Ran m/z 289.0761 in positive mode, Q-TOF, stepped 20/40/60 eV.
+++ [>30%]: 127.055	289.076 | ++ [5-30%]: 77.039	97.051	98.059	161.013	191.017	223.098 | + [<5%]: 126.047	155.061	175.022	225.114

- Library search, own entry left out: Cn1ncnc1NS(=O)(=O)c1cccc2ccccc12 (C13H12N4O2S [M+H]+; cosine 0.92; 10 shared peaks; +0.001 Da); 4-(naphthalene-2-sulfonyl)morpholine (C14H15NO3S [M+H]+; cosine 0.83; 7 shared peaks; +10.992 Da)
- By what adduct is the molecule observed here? [M+H]+
- Determine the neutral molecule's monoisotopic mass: 288.0681
- So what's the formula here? C13H12N4O2S
- Substructure-indicative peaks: 77.039 = phenyl
- Sum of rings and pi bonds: 10
- What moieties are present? sulfonamide; benzene ring
- Elucidated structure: Cn1ncnc1NS(=O)(=O)c1ccc2ccccc2c1
